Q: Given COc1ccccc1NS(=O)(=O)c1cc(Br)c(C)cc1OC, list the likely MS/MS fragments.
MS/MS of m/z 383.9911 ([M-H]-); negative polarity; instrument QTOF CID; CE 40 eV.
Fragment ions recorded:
tall: 78.918	198.977	273.985
medium: 92.050	108.044	132.047	184.960	196.960	246.024	262.939
short: 248.923	260.923	336.946
